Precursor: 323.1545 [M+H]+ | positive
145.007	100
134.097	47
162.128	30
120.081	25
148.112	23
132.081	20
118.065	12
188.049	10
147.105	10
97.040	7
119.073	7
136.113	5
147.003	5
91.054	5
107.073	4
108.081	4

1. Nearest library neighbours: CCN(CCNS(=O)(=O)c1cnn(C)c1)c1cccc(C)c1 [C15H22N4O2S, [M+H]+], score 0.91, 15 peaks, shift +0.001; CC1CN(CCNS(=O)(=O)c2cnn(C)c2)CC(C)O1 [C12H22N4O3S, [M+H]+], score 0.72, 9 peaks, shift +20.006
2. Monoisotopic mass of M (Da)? 322.1463
3. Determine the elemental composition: C15H22N4O2S
4. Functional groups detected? aniline nitrogen; sulfonamide; benzene ring; pyrazole
5. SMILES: CCN(CCNS(=O)(=O)c1cnn(C)c1)c1ccccc1C
6. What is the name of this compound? N-{2-[ethyl(2-methylphenyl)amino]ethyl}-1-methyl-1H-pyrazole-4-sulfonamide
7. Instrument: Bruker timsTOF Pro 2
8. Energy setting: 40 eV
9. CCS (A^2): 172.9
